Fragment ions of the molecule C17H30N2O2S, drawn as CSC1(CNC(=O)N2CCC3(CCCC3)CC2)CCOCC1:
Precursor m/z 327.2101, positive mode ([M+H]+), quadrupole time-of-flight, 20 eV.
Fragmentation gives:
dominant, above 30% of base peak | 166.1234 [C10H16NO+],279.2076 [C16H27N2O2+],327.2110 [C17H31N2O2S+]
intermediate, 5-30% | 97.0658 [C6H9O+],140.1444 [C9H18N+],145.0691 [C7H13OS+],183.1500 [C10H19N2O+]
minor, below 5% | 249.1973 [C15H25N2O+]
Ion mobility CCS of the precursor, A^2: 183.6
